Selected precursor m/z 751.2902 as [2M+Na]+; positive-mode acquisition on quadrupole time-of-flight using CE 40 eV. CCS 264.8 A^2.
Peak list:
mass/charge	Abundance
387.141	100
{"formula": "C18H19F3N4O", "precursor_ion": "C36H38F6N8NaO2+"}
